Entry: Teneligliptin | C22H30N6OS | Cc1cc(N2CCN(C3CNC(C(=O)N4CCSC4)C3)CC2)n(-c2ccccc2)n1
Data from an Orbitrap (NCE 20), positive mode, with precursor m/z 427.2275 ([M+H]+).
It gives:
> 30 %: m/z 427.227
5–30 %: m/z 243.161
≤ 5 %: m/z 68.049
